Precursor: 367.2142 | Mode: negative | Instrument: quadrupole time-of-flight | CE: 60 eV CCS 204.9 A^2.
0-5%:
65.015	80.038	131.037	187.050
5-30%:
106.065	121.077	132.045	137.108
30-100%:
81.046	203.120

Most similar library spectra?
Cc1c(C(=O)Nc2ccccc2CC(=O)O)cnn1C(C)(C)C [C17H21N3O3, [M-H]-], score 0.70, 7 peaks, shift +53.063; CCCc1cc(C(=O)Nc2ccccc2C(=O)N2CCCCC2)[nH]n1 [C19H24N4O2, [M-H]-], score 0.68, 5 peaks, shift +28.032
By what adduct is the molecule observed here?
[M-H]-
Which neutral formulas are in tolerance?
C21H28N4O2 (+0.7 ppm), C15H34Cl2N6 (-2.0 ppm), C21H33FO2S (+8.0 ppm); 39 CHNOPSFCl formulas within 10 ppm
Best-fit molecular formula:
C21H28N4O2
Give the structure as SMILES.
CCC(C)n1ncc(C(=O)Nc2cc(C(=O)NCC3CC3)ccc2C)c1C
